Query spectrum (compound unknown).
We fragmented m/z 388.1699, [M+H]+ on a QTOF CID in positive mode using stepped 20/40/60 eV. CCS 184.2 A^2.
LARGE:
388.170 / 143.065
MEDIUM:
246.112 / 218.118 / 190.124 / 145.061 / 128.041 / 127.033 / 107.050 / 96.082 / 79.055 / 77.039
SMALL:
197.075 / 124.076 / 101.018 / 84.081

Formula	C20H25N3O3S
Name	1-(2-phenoxyacetyl)-N-[4-(propan-2-yl)-1,3-thiazol-2-yl]piperidine-4-carboxamide
Smiles	CC(C)c1csc(NC(=O)C2CCN(C(=O)COc3ccccc3)CC2)n1
